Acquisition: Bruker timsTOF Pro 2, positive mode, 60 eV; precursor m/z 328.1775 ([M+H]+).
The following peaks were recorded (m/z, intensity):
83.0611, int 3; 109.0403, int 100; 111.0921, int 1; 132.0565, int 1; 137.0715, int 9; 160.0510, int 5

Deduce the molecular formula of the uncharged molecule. C17H21N5O2
Putative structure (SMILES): CCn1nc(C)cc1C(=O)Nc1nc2ccccc2n1CCOC
